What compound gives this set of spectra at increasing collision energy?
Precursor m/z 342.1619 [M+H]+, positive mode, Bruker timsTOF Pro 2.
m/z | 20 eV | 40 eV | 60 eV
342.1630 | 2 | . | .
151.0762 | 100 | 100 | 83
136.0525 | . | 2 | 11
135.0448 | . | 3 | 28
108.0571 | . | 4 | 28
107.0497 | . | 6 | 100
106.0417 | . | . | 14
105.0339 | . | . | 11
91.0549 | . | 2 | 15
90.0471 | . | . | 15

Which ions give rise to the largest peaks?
151.0762 C9H11O2+; 135.0448 C8H7O2+; 105.0339 C7H5O+
Elemental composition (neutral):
C19H20FN3O2
Which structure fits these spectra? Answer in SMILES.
COc1cc(CNc2cnn(-c3ccccc3F)c2C)ccc1OC
